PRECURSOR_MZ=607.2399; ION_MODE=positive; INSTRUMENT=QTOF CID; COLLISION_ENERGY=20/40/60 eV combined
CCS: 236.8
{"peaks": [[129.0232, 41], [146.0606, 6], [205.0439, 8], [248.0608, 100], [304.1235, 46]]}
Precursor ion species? [2M+H]+. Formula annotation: C14H17N5OS. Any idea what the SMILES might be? CC(C)(C)n1nnnc1SCCOc1cccc(C#N)c1.
